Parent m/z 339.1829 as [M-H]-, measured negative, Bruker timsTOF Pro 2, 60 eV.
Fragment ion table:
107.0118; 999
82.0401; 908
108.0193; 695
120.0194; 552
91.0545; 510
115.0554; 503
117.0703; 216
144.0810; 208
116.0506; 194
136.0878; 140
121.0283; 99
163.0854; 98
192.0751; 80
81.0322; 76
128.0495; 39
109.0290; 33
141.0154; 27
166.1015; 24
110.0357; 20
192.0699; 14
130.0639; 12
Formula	C19H24N4O2
Smiles	O=C(Nc1ccnn1CC1CCOC1)N1CCCc2ccccc2C1
